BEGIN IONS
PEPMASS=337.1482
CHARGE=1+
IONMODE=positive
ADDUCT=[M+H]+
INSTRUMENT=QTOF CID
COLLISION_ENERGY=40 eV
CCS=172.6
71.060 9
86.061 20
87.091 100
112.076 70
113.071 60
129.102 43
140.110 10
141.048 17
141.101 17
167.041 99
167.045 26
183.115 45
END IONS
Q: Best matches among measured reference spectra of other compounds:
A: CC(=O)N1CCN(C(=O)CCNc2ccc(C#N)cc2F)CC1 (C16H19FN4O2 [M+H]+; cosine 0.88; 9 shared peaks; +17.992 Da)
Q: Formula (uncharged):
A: C16H18F2N4O2
Q: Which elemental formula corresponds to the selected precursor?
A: C16H19F2N4O2+
Q: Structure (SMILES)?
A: CC(=O)N1CCN(C(=O)CCNc2c(F)cc(C#N)cc2F)CC1
Q: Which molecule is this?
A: 4-{[3-(4-acetylpiperazin-1-yl)-3-oxopropyl]amino}-3,5-difluorobenzonitrile
